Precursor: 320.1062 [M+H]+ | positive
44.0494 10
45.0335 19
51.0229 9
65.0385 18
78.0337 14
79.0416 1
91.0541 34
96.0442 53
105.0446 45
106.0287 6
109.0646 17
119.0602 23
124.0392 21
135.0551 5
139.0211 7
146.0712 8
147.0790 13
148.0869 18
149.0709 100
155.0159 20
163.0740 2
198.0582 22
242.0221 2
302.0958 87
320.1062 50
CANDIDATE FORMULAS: C15H17N3O3S (-0.4 ppm), C10H24Cl2N3O2P (+1.9 ppm), C9H18N7O2PS (+2.8 ppm), C12H18FN3O4S (-4.0 ppm); 30 CHNOPSFCl formulas within 5 ppm
FORMULA: C15H17N3O3S
SMILES: n1ccccc1C(=O)NCCNS(=O)(=O)c1ccc(C)cc1
INSTRUMENT: Orbitrap ID-X, MSn scans merged into one pseudo-MS2
COLLISION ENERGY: stepped or merged NCE 20/30/40/60
